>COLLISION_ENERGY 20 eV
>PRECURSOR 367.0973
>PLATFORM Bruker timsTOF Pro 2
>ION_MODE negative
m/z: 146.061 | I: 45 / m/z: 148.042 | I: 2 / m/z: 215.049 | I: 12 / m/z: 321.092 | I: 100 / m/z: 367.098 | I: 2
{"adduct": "[M+HCOO]-", "formula": "C15H18N2O4S", "precursor_ion": "C16H19N2O6S-", "rdbe": "8", "smiles": "O=C(NCc1cc2ccccc2o1)NCC1CCS(=O)(=O)C1"}
